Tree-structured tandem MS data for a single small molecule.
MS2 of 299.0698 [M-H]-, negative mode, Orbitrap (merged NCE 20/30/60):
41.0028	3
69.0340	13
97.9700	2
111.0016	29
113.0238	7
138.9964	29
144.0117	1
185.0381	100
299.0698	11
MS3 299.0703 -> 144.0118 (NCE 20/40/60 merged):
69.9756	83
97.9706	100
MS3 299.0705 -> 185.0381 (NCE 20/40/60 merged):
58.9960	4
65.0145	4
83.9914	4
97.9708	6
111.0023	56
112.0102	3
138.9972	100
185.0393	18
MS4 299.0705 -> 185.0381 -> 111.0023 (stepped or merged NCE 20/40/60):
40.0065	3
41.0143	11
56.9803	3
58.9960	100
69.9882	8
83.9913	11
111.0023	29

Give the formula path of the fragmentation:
C12H15N2O5S- -(C7H9NO3)-> C5H6NO2S-
C12H15N2O5S- -(C5H6O3)-> C7H9N2O2S- -(C3H6O2)-> C4H3N2S-
Question: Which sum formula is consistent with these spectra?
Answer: C12H16N2O5S
Question: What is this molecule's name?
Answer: 5-{[5-(ethoxycarbonyl)-4-methyl-1,3-thiazol-2-yl]amino}-5-oxopentanoic acid
Question: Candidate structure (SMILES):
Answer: CCOC(=O)c1sc(NC(=O)CCCC(=O)O)nc1C
